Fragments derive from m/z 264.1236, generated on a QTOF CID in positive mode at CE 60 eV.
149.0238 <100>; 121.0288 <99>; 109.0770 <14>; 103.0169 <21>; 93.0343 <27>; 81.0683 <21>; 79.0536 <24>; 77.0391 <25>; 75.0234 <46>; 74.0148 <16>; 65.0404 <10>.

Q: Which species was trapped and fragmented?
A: [M+H]+
Q: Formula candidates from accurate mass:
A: C14H17NO4 (+2.1 ppm), C15H13N5 (-2.9 ppm), C8H18N5O3P (+6.1 ppm), C12H14FN5O (-7.3 ppm); 15 CHNOPSFCl formulas within 10 ppm
Q: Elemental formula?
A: C14H17NO4
Q: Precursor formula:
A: C14H18NO4+
Q: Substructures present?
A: carboxylic acid; amide; benzene ring
Q: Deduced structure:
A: CC1(C)OCCC1NC(=O)c1ccc(C(=O)O)cc1
